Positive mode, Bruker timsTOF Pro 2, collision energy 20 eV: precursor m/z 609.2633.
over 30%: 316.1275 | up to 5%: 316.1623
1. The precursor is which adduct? [2M+Na]+
2. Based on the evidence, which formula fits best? C14H19N3O4
